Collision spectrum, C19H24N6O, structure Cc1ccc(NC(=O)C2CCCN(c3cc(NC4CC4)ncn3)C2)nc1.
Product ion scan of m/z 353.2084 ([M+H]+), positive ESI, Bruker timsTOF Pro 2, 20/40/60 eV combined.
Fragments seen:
# MZ Int.
1 92.050 6
2 94.066 5
3 107.061 10
4 108.045 4
5 109.076 8
6 121.077 6
7 138.103 8
8 152.082 6
9 163.098 10
10 175.090 9
11 177.113 5
12 189.114 13
13 217.145 37
14 227.130 5
15 245.140 100
16 353.209 90
Collision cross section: 190.9
